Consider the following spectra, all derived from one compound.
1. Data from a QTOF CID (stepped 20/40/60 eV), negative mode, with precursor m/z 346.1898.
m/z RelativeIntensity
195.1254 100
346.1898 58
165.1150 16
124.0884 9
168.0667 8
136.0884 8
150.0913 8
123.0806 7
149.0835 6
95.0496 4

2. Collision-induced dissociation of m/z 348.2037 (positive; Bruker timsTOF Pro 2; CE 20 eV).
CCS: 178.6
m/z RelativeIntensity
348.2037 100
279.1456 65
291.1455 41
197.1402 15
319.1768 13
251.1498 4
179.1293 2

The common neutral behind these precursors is 347.1971 from 346.1898 as [M-H]-, 347.1964 from 348.2037 as [M+H]+.
1. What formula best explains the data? C17H25N5O3
2. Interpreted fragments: from the [M+H]+ precursor, 319.1768 C16H23N4O3+, 291.1455 C14H19N4O3+, 279.1456 C13H19N4O3+, 251.1498 C12H19N4O2+, 197.1402 C9H17N4O+
3. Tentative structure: CCCc1n[nH]c(C2CN(C(=O)C3CC(=O)N(C4CC4)C3)CCO2)n1
4. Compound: 1-cyclopropyl-4-[2-(3-propyl-1H-1,2,4-triazol-5-yl)morpholine-4-carbonyl]pyrrolidin-2-one
